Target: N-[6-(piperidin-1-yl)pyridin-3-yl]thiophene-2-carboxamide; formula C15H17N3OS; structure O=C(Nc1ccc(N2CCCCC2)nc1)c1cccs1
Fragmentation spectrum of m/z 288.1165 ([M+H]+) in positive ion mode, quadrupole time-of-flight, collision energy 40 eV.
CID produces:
strong (>30%): 110.990 148.051 204.113 220.054 232.054 258.070 286.101 288.116
